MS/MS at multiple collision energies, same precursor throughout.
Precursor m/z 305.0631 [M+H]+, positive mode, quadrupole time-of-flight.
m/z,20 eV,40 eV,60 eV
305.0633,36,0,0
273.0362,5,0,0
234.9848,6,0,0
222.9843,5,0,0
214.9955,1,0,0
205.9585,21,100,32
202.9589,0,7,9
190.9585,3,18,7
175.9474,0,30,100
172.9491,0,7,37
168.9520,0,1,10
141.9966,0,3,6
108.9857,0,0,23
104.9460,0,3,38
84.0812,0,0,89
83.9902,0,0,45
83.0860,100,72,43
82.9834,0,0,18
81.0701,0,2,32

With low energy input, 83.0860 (C6H11+) is the prominent product ion; with high energy input, 175.9474 (C4H2NO3S2+) is.
Q: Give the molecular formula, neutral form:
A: C11H16N2O4S2
Q: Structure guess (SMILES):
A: C1(C)(C)CCCN1S(=O)(=O)c1csnc1C(=O)OC
Q: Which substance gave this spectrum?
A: methyl 4-[(2,2-dimethylpyrrolidin-1-yl)sulfonyl]-1,2-thiazole-3-carboxylate
